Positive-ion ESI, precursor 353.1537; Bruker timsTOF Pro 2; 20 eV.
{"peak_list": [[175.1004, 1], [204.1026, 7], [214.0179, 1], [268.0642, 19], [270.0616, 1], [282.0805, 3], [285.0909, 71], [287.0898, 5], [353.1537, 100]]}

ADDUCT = [M+H]+
NEUTRAL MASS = 352.1457
CANDIDATE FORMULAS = C10H24N8O2S2 (+0.2 ppm), C17H24N2O4S (+2.1 ppm), C20H20F4O (+4.0 ppm), C14H28N2O4S2 (-7.5 ppm); 69 CHNOPSFCl formulas within 10 ppm
FORMULA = C17H24N2O4S
PRECURSOR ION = C17H25N2O4S+
FRAGMENTS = 285.0909 C12H17N2O4S+; 268.0642 C12H14NO4S+; 204.1026 C12H14NO2+
SMILES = COc1ccc(C(=O)N2CCCC2)cc1S(=O)(=O)NC1CCCC1
